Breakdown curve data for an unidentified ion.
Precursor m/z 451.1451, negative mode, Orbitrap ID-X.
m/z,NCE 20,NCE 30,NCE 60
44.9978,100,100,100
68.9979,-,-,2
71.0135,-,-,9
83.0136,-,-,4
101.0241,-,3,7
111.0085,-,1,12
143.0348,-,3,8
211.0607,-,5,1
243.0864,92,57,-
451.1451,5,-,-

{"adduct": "[M+HCOO]-", "formula": "C17H26O11", "smiles": "COC(=O)C1=COC(OC2OC(CO)C(O)C(O)C2O)C2C(C)C(O)C(O)C12", "name": "6beta-hydroxyloganin", "reported_from": "Nyctanthes arbor-tristis, Citharexylum spinosum, among others"}
